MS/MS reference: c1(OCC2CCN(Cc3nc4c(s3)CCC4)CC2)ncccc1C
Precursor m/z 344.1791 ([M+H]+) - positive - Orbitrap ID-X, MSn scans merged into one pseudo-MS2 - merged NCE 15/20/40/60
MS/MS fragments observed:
ABUNDANT at m/z 235.1265 [C13H19N2S+], 138.0372 [C7H8NS+].
LESS ABUNDANT at m/z 98.0964 [C6H12N+], 97.0106, 70.9949, 68.9793, 53.0385 [C4H5+], 44.9793.
